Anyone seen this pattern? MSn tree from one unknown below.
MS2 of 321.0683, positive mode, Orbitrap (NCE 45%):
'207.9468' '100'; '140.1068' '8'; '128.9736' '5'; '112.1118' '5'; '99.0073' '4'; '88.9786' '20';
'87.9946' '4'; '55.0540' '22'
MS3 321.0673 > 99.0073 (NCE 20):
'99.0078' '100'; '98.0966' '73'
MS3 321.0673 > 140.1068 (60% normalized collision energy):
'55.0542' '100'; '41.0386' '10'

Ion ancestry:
C12H18ClN2O4S+ -(C4H4ClNO3S)-> C8H14NO+
1. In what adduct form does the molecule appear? [M+H]+
2. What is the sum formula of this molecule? C12H17ClN2O4S
3. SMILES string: CCC1CCCN(C(=O)c2cc(S(N)(=O)=O)oc2Cl)C1
